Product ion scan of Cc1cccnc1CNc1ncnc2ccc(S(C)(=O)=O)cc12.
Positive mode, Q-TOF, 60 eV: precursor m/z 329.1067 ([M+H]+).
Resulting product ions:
- LARGE, over 30%: 106.066, 77.039, 79.055
- MEDIUM, 5 to 30%: 130.053, 145.064, 222.103, 232.088, 78.035, 131.061, 94.066, 233.095, 121.077
- SMALL, up to 5%: 157.064, 118.053, 206.085, 205.077
CCS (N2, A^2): 177.6
